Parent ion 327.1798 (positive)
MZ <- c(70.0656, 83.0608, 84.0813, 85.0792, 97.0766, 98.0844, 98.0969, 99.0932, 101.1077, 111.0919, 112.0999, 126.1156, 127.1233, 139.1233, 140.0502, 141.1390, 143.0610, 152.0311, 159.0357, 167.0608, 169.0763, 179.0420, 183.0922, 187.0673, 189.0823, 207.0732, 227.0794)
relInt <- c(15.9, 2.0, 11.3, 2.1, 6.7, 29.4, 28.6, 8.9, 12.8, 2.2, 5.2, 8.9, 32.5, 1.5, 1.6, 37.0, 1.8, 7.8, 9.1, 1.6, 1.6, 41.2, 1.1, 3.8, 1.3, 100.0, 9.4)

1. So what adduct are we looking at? [M+H]+
2. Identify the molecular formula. C16H21F3N4
3. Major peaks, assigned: 207.0732 C11H9F2N2+, 179.0420 C9H5F2N2+, 141.1390 C8H17N2+, 127.1233 C7H15N2+, 98.0844 C5H10N2+
4. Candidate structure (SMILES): CC(CNc1cc(C#N)ccc1C(F)(F)F)N1CCN(C)CC1
5. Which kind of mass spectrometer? Bruker timsTOF Pro 2
6. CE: 40 eV
7. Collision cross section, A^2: 174.0
